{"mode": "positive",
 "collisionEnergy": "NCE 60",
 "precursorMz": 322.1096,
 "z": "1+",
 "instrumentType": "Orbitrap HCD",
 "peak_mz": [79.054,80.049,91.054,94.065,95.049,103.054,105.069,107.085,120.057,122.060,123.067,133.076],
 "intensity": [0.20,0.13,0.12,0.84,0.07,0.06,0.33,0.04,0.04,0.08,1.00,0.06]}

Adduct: [M+H-H2O]+
Formula: C16H21NO5S
Smiles: COc1cc(C)c(C)cc1S(=O)(=O)NCC(C)(O)c1ccco1
